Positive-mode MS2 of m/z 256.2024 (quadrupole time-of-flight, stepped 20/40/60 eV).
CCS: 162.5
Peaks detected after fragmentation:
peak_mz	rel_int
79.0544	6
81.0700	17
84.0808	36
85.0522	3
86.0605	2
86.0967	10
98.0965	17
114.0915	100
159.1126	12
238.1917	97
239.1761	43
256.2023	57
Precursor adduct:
[M+H]+
Formula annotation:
C13H25N3O2
Which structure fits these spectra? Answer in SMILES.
CCN1CCOC(C(=O)NC2CCCCC2N)C1
